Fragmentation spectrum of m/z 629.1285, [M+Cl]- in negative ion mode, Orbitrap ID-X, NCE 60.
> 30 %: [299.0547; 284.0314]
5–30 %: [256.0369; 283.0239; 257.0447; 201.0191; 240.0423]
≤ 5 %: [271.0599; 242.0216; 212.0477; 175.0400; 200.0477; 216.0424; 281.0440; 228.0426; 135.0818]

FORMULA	C27H30O15
SMILES	COc1cc(OC2OC(COC3OCC(O)(CO)C3O)C(O)C(O)C2O)c2c(-c3ccc(O)c(O)c3)cc(=O)oc2c1
MAIN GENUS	Hintonia
